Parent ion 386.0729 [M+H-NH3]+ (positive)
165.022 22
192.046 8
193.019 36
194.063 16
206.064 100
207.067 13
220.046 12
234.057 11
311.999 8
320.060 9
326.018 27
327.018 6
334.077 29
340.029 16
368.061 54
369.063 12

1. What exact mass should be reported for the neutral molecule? 402.0933
2. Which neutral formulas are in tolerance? C17H18N6O2S2 (-2.7 ppm), C16H25ClF2O3S2 (+5.0 ppm), C12H13F3N10OS (-6.2 ppm), C12H19ClF3N6O2P (-6.5 ppm), C9H22ClF2N4O7P (+9.7 ppm); 218 CHNOPSFCl formulas within 10 ppm
3. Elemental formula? C17H18N6O2S2
4. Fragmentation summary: 368.061 C17H14N5OS2+; 206.064 C11H12NOS+; 193.019 C7H5N4OS+
5. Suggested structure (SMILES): CC1CCc2c(sc(NC(=O)CSc3ncnc4[nH]cnc34)c2C(N)=O)C1
6. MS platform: Bruker timsTOF Pro 2
7. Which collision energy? 40 eV
8. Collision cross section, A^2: 190.4
